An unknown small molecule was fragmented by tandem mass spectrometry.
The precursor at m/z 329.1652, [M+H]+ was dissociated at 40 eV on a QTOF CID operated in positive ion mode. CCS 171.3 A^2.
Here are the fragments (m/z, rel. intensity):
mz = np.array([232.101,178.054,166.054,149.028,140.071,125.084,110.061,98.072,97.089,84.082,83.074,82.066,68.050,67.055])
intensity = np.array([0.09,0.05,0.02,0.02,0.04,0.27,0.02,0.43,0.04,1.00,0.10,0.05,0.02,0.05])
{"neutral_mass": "328.1569", "precursor_ion": "C14H25N4O3S+", "diagnostic_ions": "84.082 = tetrahydropyridinium (piperidine type)", "formula": "C14H24N4O3S", "groups": "amide, piperidine", "smiles": "CCCS(=O)(=O)CC(=O)N1CCCC(n2nc(C)nc2C)C1"}
